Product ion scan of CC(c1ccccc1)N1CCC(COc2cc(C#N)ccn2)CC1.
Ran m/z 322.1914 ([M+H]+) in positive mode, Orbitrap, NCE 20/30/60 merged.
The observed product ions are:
Strong: 98.096 [C6H12N+]	105.070 [C8H9+]	202.159 [C14H20N+]. Medium: 79.054 [C6H7+]	322.192 [C20H24N3O+]. Weak: 95.049 [C6H7O+]	103.054 [C8H7+].
